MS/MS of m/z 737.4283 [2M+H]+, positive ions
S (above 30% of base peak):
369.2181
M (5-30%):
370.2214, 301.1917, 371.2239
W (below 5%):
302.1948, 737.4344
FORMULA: C22H28N2O3
GROUPS: amide; lactam; benzene ring; furan
SMILES: CCC(Cc1ccccc1)N(CC)C(=O)C1CC(=O)N(Cc2ccco2)C1
INSTRUMENT: Bruker timsTOF Pro 2
COLLISION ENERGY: 20 eV
CCS: 269.1
